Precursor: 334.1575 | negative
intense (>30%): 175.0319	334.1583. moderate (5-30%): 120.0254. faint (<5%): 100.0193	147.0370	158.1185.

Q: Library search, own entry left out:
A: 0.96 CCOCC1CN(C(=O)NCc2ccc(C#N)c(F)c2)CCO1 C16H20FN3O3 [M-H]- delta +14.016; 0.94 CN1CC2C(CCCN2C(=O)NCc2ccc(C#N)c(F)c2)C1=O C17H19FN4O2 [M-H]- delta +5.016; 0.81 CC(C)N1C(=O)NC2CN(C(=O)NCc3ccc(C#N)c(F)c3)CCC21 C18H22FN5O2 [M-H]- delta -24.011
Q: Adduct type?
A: [M-H]-
Q: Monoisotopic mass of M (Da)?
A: 335.1645
Q: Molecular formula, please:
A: C17H22FN3O3
Q: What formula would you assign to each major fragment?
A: 175.0319 C9H4FN2O-, 120.0254 C7H3FN-, 100.0193 C7H2N-
Q: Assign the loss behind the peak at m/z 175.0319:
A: C8H17NO2
Q: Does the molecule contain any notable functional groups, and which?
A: methoxy, nitrile, urea, benzene ring, morpholine, aryl fluoride
Q: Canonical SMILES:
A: O1C(COC)CN(C(=O)NCc2ccc(C#N)c(F)c2)CC1(C)C
Q: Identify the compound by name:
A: N-[(4-cyano-3-fluorophenyl)methyl]-6-(methoxymethyl)-2,2-dimethylmorpholine-4-carboxamide
Q: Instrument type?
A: Bruker timsTOF Pro 2
Q: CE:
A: 20/40/60 eV combined
Q: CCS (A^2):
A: 192.3
